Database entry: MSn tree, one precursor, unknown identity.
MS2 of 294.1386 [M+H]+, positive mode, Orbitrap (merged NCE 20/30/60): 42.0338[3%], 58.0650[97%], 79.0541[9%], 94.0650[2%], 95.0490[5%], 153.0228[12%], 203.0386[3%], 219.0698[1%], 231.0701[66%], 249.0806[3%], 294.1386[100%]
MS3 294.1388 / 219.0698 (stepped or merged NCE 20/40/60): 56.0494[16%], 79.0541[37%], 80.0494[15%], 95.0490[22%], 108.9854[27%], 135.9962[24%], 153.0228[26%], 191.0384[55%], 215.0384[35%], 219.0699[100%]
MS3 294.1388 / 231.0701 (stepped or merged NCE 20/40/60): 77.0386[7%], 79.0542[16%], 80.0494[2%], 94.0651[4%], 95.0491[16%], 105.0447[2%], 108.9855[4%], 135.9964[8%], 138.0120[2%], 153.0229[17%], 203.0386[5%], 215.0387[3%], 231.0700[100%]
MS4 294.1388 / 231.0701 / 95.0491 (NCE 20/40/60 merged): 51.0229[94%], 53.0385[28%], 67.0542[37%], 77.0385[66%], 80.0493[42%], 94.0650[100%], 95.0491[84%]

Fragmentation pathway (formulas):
C13H20N5OS+, minus C3H9NO gives C10H11N4S+
C13H20N5OS+, minus C2H9NO gives C11H11N4S+
Elemental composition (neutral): C13H19N5OS
Enter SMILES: CN(C)CC1(O)CCCN(c2ncnc3scnc23)C1
